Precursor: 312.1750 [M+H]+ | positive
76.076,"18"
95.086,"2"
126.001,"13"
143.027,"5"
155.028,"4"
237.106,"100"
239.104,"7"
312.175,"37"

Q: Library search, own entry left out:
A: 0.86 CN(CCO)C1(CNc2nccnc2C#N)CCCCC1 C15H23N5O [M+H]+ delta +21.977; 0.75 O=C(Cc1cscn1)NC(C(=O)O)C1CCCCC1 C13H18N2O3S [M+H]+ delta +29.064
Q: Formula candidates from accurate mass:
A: C8H25N9S2 (+0.9 ppm), C15H25N3O2S (+3.1 ppm), C12H23F2N3O4 (+6.6 ppm), C8H22FN9OS (+8.1 ppm), C12H21N7O3 (-9.2 ppm); 25 CHNOPSFCl formulas within 10 ppm
Q: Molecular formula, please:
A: C15H25N3O2S
Q: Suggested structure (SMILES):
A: Cc1nscc1C(=O)NCC1(N(C)CCO)CCCCC1
Q: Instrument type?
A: Bruker timsTOF Pro 2
Q: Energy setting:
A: 20 eV
Q: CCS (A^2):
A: 174.2
